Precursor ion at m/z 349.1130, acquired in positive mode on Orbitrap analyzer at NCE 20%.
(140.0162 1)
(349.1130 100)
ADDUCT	[M+H]+
NEUTRAL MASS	348.1063
FORMULA	C18H21ClN2OS
PRECURSOR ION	C18H22ClN2OS+
RDBE	9
SMILES	Cc1nc(C)c(C(=O)N2CCCCC(c3ccc(Cl)cc3)C2)s1
